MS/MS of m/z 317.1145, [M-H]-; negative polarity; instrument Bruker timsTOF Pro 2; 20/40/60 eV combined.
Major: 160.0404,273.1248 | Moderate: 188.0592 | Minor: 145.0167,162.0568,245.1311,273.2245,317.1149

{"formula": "C16H18N2O5", "smiles": "CC(C)CC(NC(=O)c1ccc2c(c1)C(=O)N(C)C2=O)C(=O)O"}
